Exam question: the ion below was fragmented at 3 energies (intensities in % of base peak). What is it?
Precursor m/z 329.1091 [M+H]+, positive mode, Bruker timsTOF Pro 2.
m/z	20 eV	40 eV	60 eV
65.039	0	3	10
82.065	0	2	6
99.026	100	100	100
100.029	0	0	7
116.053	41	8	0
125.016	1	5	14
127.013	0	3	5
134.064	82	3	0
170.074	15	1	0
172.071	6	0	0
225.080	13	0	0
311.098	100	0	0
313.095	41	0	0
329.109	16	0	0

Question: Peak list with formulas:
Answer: 311.098 C15H20ClN2OS+; 225.080 C11H14ClN2O+; 170.074 C9H13ClN+; 134.064 C5H12NOS+; 125.016 C7H6Cl+; 116.053 C5H10NS+; 99.026 C5H7S+
Question: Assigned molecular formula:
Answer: C15H21ClN2O2S
Question: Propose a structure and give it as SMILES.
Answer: O=C(NCCCc1ccc(Cl)cc1)NCC1(O)CCSC1
